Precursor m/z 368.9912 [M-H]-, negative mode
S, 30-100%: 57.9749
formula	C14H15BrN2O3S
rdbe	8
smiles	CCOC(=O)C1C2NC(=S)NC1(C)Oc1ccc(Br)cc12
instrument	Orbitrap ID-X
collision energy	NCE 15
